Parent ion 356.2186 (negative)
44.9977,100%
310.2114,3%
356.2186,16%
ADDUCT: [M+HCOO]-
FORMULA: C16H29N3O3
SMILES: CC(C)CC(=O)N1CCC(NC(=O)NC2CCOCC2)CC1
NAME: 3-[1-(3-methylbutanoyl)piperidin-4-yl]-1-(oxan-4-yl)urea
INSTRUMENT: Orbitrap ID-X
COLLISION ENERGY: stepped or merged NCE 15/20/60
